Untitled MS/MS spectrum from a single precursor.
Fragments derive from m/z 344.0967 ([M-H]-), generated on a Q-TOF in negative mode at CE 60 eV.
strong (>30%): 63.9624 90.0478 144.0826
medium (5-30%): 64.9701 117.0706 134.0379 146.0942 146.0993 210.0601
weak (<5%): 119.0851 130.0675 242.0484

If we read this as [M-H]-, the neutral should be 344.0967 + 1.0073 = 345.1040 Da.
76 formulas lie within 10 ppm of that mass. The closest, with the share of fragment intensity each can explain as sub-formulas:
C11H19N7O2S2 -0.5 ppm, 100%
C18H19NO4S +1.4 ppm, 100%
C15H20FNO5S -1.9 ppm, 100%
C13H19F4NO3S +5.2 ppm, 100%
Equally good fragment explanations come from C18H19NO4S and C11H19N7O2S2. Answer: C18H19NO4S, with +1.4 ppm error and RDBE 10.
Here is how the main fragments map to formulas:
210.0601 C10H12NO2S-, loss of C8H6O2
144.0826 C10H10N-, loss of C8H8O4S
90.0478 C7H6-, loss of C11H12NO4S
64.9701 HO2S-, loss of C18H17NO2
63.9624 O2S-, loss of C18H18NO2
Output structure Cc1ccc2c(c1)CN(S(=O)(=O)Cc1ccc(C(=O)O)cc1)CC2, formula C18H19NO4S.
